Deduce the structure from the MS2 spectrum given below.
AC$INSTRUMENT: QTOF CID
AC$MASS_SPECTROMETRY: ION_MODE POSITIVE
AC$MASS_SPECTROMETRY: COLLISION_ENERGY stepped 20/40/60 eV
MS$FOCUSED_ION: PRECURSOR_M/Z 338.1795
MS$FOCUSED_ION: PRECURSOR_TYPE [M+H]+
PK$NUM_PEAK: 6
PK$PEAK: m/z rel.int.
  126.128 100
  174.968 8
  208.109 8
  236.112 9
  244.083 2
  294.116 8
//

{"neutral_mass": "337.1714", "precursor_ion": "C16H22F2N5O+", "fragments": "294.116 C13H14F2N5O+, 126.128 C8H16N+", "formula": "C16H21F2N5O", "rdbe": "8", "groups": "secondary amine; benzene ring", "smiles": "CC(NCc1nnnn1-c1ccc(OC(F)F)cc1)C1CCCC1"}
